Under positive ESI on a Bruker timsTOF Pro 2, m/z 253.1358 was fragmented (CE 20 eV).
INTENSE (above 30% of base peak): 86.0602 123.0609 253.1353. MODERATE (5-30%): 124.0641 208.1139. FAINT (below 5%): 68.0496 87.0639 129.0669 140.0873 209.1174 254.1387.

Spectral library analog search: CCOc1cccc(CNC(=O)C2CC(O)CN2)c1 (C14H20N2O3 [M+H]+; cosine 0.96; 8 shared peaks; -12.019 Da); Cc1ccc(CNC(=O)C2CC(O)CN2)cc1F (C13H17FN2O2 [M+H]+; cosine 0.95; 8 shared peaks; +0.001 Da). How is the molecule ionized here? [M+H]+. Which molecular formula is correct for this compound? C13H17FN2O2. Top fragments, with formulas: 208.1139 C12H15FNO+, 123.0609 C8H8F+, 86.0602 C4H8NO+, 68.0496 C4H6N+. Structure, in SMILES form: Cc1cc(CNC(=O)C2CC(O)CN2)ccc1F.
